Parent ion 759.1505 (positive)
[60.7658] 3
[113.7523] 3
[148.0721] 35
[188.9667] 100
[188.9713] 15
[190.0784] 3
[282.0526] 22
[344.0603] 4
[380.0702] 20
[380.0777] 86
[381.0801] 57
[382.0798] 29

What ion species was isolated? [2M+H]+. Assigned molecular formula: C18H18FNO3S2. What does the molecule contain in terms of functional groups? amide; sulfone; benzene ring; thiophene; aryl fluoride. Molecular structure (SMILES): CS(=O)(=O)c1ccc(C(=O)N2CC3(CCCC3)c3cccc(F)c32)s1. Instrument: Bruker timsTOF Pro 2. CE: 60 eV. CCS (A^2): 250.1.
